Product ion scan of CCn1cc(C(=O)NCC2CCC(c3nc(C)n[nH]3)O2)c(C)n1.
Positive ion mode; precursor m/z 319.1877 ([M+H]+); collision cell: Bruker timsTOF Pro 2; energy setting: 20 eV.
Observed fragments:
137.0713 (100, C7H9N2O+), 319.1883 (98, C15H23N6O2+), 209.1039 (13, C9H13N4O2+), 166.0983 (12, C8H12N3O+), 301.1784 (5, C15H21N6O+), 111.0919 (5, C6H11N2+), 109.0398 (3, C5H5N2O+), 165.1141 (2, C8H13N4+)
Ion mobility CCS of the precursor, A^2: 179.5
